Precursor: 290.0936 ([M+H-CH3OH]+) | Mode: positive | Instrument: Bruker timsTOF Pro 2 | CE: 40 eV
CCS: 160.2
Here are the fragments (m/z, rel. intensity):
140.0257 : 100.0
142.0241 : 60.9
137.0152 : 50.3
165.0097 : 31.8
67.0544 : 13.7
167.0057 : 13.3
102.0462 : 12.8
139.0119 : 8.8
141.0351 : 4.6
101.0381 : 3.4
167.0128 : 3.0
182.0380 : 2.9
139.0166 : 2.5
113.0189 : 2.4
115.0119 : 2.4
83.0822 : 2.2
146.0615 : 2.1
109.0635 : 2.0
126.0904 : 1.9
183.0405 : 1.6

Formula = C17H20ClNO3
Smiles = COC(=O)CC(NC(=O)CC1C=CCC1)c1ccccc1Cl
